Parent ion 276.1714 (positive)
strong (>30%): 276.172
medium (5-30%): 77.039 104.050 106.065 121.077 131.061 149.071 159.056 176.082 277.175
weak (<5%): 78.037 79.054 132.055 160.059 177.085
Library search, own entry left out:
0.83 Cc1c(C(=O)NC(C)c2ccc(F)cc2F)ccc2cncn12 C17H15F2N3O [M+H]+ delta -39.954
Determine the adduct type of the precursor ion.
[M+H]+
Neutral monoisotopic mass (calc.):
275.1634
Empirical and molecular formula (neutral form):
C15H21N3O2
Predicted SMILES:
CCC(C)(CCO)NC(=O)c1ccc2cncn2c1C
Instrument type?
Bruker timsTOF Pro 2
Which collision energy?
stepped 20/40/60 eV
CCS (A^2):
170.9
